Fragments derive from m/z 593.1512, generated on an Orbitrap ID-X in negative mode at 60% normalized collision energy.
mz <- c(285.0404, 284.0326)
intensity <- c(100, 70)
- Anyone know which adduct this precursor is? [M-H]-
- What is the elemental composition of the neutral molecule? C27H30O15
- Any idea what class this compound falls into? Phenylpropanoids and polyketides > Flavonoids > Flavonoid glycosides
- Biosynthetic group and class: Shikimates and Phenylpropanoids > Flavonoids
- Can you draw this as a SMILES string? CC1OC(OC2C(Oc3cc(O)c4c(=O)cc(-c5ccc(O)c(O)c5)oc4c3)OC(CO)C(O)C2O)C(O)C(O)C1O
- Name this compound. Lonicerin
- Taxonomic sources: Cynara cardunculus, Mentha x piperita and 18 more
